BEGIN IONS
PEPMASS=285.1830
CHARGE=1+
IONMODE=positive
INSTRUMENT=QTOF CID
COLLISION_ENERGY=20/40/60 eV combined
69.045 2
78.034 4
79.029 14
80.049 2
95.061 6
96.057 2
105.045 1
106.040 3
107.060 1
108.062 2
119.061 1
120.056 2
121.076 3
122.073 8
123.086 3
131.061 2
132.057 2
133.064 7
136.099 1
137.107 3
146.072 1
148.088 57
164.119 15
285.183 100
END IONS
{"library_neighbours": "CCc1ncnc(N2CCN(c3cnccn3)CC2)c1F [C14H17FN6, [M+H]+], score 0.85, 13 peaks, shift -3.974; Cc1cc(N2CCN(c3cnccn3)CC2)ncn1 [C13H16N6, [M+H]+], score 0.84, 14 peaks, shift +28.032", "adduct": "[M+H]+", "candidate_formulas": "C14H24F4O (-2.1 ppm), C15H20N6 (+2.7 ppm), C11H25FN2O5 (+3.4 ppm), C10H26FN4O2P (-7.1 ppm), C14H24N2O4 (+7.4 ppm); 14 CHNOPSFCl formulas within 10 ppm", "formula": "C15H20N6", "fragments": "164.119 C9H14N3+, 148.088 C8H10N3+, 79.029 C4H3N2+", "groups": "piperazine, pyrimidine", "name": "2-(propan-2-yl)-4-[4-(pyrimidin-2-yl)piperazin-1-yl]pyrimidine", "smiles": "CC(C)c1nccc(N2CCN(c3ncccn3)CC2)n1"}
